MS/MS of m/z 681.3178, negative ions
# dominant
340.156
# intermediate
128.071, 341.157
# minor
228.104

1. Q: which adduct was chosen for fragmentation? [2M-H]-
2. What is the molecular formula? C20H23NO4
3. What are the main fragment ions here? 340.156 C20H22NO4-, 128.071 C6H10NO2-
4. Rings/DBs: 10
5. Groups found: carboxylic acid; amide; benzene ring
6. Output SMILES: O=C(O)C(CNC(=O)C1CCCOC1)Cc1ccc2ccccc2c1
7. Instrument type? Bruker timsTOF Pro 2
8. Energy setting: 40 eV
9. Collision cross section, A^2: 263.5
